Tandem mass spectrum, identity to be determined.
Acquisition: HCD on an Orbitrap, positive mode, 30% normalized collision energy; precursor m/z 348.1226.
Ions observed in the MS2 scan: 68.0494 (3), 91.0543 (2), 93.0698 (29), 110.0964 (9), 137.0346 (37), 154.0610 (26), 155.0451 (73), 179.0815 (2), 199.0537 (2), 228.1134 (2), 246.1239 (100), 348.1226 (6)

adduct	[M+H]+
neutral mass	347.1149
precursor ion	C16H19ClN5O2+
fragments	246.1239 C13H16N3O2+, 137.0346 C6H5N2O2+, 93.0698 C7H9+
formula	C16H18ClN5O2
rdbe	10
groups	amide, piperidine, pyrrolidine, pyrazole, aryl chloride
smiles	Cn1nc(C(=O)N2C3CCC2CC(n2cc(Cl)cn2)C3)ccc1=O
